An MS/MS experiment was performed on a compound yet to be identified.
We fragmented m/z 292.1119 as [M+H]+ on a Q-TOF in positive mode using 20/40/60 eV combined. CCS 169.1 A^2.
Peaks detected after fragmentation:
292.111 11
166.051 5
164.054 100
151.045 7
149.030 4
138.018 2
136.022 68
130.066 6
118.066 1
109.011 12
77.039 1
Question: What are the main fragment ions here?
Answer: 164.054 C9H10NS+, 151.045 C8H9NS+, 136.022 C7H6NS+, 130.066 C9H8N+, 109.011 C6H5S+
Question: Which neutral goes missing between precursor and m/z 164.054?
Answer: C5H8N2O2
Question: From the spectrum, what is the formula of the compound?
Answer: C14H17N3O2S
Question: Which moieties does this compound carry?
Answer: amide, lactam, aniline nitrogen, thioether, benzene ring, piperazine
Question: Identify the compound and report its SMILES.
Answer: O=C1CN(C(=O)CN2CCSc3ccccc32)CCN1
